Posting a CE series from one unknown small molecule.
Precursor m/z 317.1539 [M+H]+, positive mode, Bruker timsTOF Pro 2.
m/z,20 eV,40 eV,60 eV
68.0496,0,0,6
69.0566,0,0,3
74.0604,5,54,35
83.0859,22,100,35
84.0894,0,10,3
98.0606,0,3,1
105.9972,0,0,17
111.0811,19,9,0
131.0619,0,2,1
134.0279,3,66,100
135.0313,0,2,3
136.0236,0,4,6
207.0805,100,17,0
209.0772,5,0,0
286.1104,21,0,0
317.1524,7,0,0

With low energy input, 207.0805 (C7H15N2O3S+) is the prominent product ion; with high energy input, 134.0279 (C4H8NO2S+) is.
Formula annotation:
C14H24N2O4S
Annotation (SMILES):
CNC(=O)CC1CS(=O)(=O)CCN1C(=O)CC1CCCC1
